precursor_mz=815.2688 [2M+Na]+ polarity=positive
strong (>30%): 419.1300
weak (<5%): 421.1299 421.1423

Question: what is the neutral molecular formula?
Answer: C18H19F3N4O3
Question: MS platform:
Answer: Bruker timsTOF Pro 2
Question: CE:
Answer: 20/40/60 eV combined
Question: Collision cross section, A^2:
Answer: 270.2
